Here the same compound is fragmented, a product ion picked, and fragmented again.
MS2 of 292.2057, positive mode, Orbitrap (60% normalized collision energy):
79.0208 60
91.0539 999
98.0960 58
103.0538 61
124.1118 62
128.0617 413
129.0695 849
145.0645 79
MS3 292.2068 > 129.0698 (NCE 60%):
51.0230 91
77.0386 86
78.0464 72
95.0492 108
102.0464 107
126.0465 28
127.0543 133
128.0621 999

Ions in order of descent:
C21H26N+ -(C11H17N)-> C10H9+
Anyone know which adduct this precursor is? [M+H-H2O]+
Formula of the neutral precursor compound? C21H27NO
Q: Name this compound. Diphenidol
Structure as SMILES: OC(CCCN1CCCCC1)(c1ccccc1)c1ccccc1
